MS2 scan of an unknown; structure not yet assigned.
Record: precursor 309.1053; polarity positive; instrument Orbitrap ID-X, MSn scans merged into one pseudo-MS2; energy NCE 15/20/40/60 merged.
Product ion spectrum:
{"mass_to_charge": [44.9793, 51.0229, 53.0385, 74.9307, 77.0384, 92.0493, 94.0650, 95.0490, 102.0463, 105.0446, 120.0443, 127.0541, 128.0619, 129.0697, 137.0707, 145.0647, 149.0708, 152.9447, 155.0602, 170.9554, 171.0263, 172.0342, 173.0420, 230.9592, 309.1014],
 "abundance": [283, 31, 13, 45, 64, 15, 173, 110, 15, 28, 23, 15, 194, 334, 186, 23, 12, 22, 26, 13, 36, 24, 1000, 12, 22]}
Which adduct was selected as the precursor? [M+H]+. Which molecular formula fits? C18H16N2OS. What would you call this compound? 1-phenyl-3-(2-(thiophen-3-yl)benzyl)urea. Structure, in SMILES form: O=C(NCc1ccccc1-c1ccsc1)Nc1ccccc1.
